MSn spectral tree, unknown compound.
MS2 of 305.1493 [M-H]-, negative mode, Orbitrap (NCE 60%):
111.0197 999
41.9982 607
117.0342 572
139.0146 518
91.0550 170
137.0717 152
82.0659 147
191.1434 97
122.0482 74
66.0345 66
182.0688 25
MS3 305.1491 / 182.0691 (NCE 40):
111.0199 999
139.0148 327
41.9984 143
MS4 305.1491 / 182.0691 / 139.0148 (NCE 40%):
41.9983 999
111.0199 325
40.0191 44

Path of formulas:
C16H21N2O4-, minus C8H11O gives C8H10N2O3-, minus C3H7 gives C5H3N2O3-
Predicted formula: C16H22N2O4
What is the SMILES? COC1(CC(C)C)NC(=O)C(O)(Cc2ccccc2)NC1=O
Molecule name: Diatretol
Which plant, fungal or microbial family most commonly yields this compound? Tricholomataceae
